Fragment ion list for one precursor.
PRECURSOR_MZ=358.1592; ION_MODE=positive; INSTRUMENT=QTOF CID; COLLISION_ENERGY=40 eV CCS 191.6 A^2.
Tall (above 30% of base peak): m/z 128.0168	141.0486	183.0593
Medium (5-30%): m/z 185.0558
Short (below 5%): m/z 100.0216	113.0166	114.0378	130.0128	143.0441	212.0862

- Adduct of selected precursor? [M+H]+
- From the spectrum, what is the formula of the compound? C19H23N3O2S
- Name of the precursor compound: N-ethyl-N-(4-{[4-(4-hydroxyphenyl)-1,2,3,6-tetrahydropyridin-1-yl]methyl}-1,3-thiazol-2-yl)acetamide
- SMILES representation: CCN(C(C)=O)c1nc(CN2CC=C(c3ccc(O)cc3)CC2)cs1
